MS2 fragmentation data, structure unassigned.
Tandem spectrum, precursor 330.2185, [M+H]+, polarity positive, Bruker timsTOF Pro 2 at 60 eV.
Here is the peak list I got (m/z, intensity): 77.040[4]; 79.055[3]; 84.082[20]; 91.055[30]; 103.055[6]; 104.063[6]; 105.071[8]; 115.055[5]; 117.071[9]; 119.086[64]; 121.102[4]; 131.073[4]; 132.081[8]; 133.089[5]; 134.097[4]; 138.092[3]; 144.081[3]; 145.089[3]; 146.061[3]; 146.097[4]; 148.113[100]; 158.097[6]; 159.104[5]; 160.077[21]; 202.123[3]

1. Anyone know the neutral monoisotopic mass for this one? 329.2103
2. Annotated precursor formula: C19H28N3O2+
3. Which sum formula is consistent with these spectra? C19H27N3O2
4. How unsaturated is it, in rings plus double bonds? 8
5. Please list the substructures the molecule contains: amide; lactam; primary amine; benzene ring; piperidine
6. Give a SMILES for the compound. Cc1cc(C)c(N2CC(C(=O)N3CCCC(N)C3)CC2=O)c(C)c1
